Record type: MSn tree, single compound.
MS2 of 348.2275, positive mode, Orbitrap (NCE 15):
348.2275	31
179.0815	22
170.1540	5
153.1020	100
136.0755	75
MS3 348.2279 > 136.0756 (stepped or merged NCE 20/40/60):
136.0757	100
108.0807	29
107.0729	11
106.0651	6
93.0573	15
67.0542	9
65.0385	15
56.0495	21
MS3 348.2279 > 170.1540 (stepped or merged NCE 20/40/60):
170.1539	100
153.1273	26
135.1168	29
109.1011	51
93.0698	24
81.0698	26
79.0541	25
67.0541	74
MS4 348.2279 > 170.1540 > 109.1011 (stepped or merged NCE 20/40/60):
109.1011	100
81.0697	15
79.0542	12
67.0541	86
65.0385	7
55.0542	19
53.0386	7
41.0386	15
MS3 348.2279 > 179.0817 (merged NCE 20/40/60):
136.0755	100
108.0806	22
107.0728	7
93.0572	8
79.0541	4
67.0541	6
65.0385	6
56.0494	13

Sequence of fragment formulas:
C19H30N3O3+ -(C11H20N2O2)-> C8H10NO+
C19H30N3O3+ -(C9H10N2O2)-> C10H20NO+ -(C2H7NO)-> C8H13+
C19H30N3O3+ -(C10H19NO)-> C9H11N2O2+
Which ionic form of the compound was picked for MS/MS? [M+H]+
Formula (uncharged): C19H29N3O3
Connectivity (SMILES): Cc1ccc(CNC(=O)NC2CCC3(CCOCC3)CC2)c(=O)n1C
